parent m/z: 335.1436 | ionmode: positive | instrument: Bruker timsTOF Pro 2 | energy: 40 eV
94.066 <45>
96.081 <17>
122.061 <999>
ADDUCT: [M+H]+
NEUTRAL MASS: 334.1351
FORMULA: C17H22N2O3S
RDBE: 8
GROUPS: amide, sulfone, benzene ring
NAME: 1,5-dimethyl-N-[1-(4-methylbenzenesulfonyl)propan-2-yl]-1H-pyrrole-2-carboxamide
SMILES: Cc1ccc(S(=O)(=O)CC(C)NC(=O)c2ccc(C)n2C)cc1
